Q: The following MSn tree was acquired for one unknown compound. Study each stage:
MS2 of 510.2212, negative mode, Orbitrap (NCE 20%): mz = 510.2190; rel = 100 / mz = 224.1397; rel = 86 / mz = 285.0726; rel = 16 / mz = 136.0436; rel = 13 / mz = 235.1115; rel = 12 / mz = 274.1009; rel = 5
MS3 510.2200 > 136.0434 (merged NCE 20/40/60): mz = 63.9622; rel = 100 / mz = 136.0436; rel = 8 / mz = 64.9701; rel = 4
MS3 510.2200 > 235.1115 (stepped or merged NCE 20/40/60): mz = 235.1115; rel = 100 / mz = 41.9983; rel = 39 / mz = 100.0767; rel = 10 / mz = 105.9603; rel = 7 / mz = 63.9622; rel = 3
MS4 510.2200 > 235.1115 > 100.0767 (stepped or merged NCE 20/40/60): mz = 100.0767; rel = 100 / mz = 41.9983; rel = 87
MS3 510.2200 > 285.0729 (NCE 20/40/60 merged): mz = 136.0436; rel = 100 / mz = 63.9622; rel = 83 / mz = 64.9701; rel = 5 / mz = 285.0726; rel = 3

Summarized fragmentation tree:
C23H36N5O4S2- -(C19H26N4O2S)-> C4H10NO2S-
C23H36N5O4S2- -(C11H19N3O2)-> C12H17N2O2S2-
1. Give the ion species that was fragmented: [M-H]-
2. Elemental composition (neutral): C23H37N5O4S2
3. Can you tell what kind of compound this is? Benzenoids > Benzene and substituted derivatives
4. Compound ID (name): Litronesib
5. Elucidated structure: CCNCCS(=O)(=O)NCC1(c2ccccc2)SC(NC(=O)C(C)(C)C)=NN1C(=O)C(C)(C)C
